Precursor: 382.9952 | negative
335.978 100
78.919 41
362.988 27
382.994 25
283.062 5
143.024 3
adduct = [M-H]-
formula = C17H10BrFN4O
neutral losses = FH (hydrogen fluoride) to 362.988
diagnostic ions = 78.919 = bromide
rdbe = 14
smiles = N#Cc1ccc(NC(=O)c2cccc(-n3cc(Br)cn3)c2)c(F)c1
instrument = Bruker timsTOF Pro 2
collision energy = stepped 20/40/60 eV
ccs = 181.9
